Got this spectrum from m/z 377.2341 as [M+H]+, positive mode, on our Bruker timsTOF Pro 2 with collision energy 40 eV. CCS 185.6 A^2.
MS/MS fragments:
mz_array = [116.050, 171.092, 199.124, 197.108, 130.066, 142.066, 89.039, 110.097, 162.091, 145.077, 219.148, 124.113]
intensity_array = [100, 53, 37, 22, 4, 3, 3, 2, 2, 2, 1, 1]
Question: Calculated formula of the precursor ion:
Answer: C23H29N4O+
Question: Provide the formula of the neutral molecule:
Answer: C23H28N4O
Question: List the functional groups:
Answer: secondary amine; tertiary amine; nitrile; benzene ring; pyridine; piperidine
Question: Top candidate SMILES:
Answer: c1cc(C2OCCCC2NC2CCN(Cc3ccc(C#N)cc3)CC2)ccn1
